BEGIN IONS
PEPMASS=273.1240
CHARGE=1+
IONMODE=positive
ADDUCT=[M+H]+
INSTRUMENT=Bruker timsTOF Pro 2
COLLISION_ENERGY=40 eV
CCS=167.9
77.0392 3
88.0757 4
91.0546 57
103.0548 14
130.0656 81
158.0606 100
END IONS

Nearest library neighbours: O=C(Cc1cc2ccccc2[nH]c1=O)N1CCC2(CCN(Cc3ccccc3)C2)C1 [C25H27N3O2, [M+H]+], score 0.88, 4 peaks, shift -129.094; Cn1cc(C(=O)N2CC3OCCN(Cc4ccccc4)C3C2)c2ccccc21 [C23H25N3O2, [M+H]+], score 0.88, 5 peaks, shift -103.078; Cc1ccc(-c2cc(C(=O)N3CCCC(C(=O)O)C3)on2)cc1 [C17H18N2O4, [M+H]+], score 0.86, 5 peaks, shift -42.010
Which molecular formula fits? C15H16N2O3
Key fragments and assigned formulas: 158.0606 C10H8NO+; 130.0656 C9H8N+; 91.0546 C7H7+
Substructures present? amide; alcohol; benzene ring; pyrrolidine
Molecule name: (3R)-1-[3-(4-methylphenyl)-1,2-oxazole-5-carbonyl]pyrrolidin-3-ol
Q: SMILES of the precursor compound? Cc1ccc(-c2cc(C(=O)N3CCC(O)C3)on2)cc1
